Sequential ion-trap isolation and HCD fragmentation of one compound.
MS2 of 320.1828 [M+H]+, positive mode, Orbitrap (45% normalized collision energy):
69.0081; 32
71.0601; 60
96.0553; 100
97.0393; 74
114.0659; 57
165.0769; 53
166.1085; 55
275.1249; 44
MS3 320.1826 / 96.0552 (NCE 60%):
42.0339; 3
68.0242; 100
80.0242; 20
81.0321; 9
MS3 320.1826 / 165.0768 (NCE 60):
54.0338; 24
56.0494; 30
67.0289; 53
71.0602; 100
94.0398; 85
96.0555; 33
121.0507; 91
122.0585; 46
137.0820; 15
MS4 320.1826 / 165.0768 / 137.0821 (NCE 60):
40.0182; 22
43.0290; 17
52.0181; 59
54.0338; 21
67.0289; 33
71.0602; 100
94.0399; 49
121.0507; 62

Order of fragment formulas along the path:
C14H22N7O2+, minus C7H13N3O gives C7H9N4O+, minus CO gives C6H9N4+
Q: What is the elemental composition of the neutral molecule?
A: C14H21N7O2
Q: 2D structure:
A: CCCOc1ccc(Oc2nc(NCC)nc(N(C)C)n2)nn1
